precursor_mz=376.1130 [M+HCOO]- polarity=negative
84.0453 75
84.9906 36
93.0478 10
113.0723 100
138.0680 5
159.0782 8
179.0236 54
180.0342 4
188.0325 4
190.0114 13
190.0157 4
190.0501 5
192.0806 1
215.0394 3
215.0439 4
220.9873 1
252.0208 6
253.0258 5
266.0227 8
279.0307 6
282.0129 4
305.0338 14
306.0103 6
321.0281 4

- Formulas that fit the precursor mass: C14H16F3N3O3 (+1.3 ppm), C10H15F2N9S (+2.7 ppm), C9H17ClF3N7O (+3.9 ppm), C22H18ClN (+6.1 ppm), C14H22ClN3O2S (+8.1 ppm); 57 CHNOPSFCl formulas within 10 ppm
- Assigned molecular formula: C14H16F3N3O3
- Ring/double-bond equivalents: 7
- Proposed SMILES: CC(=O)NC1CN(C(=O)NCc2cccc(OC(F)(F)F)c2)C1
- Instrument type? Bruker timsTOF Pro 2
- CE: 40 eV
- Collision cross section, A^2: 184.7
